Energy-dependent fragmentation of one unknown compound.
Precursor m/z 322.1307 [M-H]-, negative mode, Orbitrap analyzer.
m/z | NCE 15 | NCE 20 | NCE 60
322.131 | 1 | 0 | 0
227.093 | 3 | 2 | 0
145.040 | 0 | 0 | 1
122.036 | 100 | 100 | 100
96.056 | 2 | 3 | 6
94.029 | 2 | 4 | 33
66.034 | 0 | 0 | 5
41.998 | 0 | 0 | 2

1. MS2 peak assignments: 122.036 C5H4N3O-; 94.029 C5H4NO-
2. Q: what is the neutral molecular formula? C17H17N5O2
3. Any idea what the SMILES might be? Cc1cn[nH]c1NC(=O)Nc1ccc(Cn2ccccc2=O)cc1
